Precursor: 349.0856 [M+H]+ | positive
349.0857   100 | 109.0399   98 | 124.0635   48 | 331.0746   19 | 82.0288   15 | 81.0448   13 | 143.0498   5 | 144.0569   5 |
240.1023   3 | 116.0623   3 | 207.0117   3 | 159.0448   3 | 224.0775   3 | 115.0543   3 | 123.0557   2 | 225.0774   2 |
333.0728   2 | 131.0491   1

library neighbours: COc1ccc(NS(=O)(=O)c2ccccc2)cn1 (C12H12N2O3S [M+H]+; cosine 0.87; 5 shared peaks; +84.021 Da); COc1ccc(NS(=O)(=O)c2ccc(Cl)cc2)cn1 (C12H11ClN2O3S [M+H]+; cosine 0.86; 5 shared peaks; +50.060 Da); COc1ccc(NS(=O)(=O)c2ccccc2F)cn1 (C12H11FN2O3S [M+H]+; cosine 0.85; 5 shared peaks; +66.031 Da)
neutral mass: 348.0780
formula: C16H16N2O5S
fragments: 331.0746 C16H15N2O4S+, 144.0569 C10H8O+, 143.0498 C10H7O+, 124.0635 C6H8N2O+, 109.0399 C5H5N2O+, 81.0448 C4H5N2+
neutral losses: H2O (water) to 331.0746
groups: carboxylic acid, methoxy, sulfonamide, benzene ring, pyridine
smiles: C(=O)(O)c1cc2c(c(S(=O)(=O)Nc3ccc(OC)nc3)c1)CCC2
name: 7-[(6-methoxypyridin-3-yl)sulfamoyl]-2,3-dihydro-1H-indene-5-carboxylic acid
instrument: Bruker timsTOF Pro 2
collision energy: stepped 20/40/60 eV
ccs: 178.2
